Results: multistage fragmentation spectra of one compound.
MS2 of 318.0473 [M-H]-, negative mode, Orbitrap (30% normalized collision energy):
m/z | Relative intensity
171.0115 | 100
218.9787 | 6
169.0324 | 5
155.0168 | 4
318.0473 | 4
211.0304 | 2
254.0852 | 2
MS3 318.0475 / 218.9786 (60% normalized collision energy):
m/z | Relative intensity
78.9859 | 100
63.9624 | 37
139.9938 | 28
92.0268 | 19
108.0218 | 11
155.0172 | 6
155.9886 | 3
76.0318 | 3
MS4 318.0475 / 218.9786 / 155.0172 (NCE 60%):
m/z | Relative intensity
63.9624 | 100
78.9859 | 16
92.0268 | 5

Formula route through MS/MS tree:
C12H16NO5S2-, minus C5H9NO gives C7H7O4S2-, minus O2S gives C7H7O2S-
Which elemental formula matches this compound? C12H17NO5S2
Suggested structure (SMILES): CS(=O)(=O)c1ccc(S(=O)(=O)NC2(CO)CCC2)cc1
